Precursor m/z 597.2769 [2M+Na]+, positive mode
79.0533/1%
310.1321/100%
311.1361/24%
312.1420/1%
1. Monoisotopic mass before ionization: 287.1434
2. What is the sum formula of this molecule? C16H18FN3O
3. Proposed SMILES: CCN(C(=O)c1ccn(-c2cccc(F)c2)n1)C1CCC1
4. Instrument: Bruker timsTOF Pro 2
5. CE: 60 eV
6. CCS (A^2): 237.4
